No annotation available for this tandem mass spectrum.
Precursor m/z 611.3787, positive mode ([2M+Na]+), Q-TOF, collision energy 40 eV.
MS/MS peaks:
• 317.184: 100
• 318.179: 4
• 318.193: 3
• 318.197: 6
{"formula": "C16H26N2O3", "smiles": "COc1ccc(CNC(=O)NC(CO)CC(C)C)cc1C"}
